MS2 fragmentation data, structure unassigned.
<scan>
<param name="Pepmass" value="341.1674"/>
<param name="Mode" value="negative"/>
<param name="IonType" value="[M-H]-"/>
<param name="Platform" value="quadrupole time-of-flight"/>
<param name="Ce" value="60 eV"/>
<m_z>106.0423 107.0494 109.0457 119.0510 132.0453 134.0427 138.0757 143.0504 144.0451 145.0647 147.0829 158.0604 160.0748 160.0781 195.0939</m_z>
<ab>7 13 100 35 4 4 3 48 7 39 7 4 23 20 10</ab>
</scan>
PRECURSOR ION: C20H22FN2O2-
FRAGMENTS: 195.0939 C10H12FN2O-, 160.0748 C10H10NO-, 145.0647 C10H9O-, 144.0451 C9H6NO-, 143.0504 C10H7O-, 109.0457 C7H6F-, 107.0494 C7H7O-, 106.0423 C7H6O-
FORMULA: C20H23FN2O2
RDBE: 10
SMILES: O=C(CNC1CCCc2c(O)cccc21)NCc1ccc(F)c(C)c1
